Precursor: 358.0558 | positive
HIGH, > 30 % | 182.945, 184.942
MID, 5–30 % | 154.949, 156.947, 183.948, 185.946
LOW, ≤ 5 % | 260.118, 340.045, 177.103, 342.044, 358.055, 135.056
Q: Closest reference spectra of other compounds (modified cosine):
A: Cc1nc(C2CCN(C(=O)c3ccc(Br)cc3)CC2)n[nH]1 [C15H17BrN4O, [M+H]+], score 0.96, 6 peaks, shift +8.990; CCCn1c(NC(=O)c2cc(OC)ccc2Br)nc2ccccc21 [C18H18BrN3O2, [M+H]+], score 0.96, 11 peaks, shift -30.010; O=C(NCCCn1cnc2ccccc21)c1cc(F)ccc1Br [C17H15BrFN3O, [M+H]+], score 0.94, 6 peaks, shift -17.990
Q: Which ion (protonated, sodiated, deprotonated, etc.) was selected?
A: [M+H]+
Q: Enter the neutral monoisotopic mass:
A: 357.0477
Q: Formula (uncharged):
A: C17H16BrN3O
Q: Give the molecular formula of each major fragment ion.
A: 260.118 C17H14N3+; 182.945 C7H4BrO+; 154.949 C6H4Br+
Q: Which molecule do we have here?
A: 2-bromo-N-(1-propyl-1H-1,3-benzodiazol-2-yl)benzamide
Q: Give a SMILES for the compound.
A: CCCn1c(NC(=O)c2ccccc2Br)nc2ccccc21
Q: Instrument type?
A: Bruker timsTOF Pro 2
Q: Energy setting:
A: 40 eV
Q: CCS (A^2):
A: 170.5
